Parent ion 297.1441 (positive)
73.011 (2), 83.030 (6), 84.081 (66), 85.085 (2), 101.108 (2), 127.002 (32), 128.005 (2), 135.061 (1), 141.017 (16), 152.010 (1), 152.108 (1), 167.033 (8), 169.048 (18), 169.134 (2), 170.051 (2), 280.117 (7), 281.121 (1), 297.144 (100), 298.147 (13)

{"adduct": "[M+H]+", "formula": "C15H21FN2OS", "diagnostic_ions": "84.081 = tetrahydropyridinium (piperidine type)", "smiles": "CC(CSc1ccc(F)cc1)C(=O)NC1CCCNC1", "instrument": "Bruker timsTOF Pro 2", "collision_energy": "stepped 20/40/60 eV"}
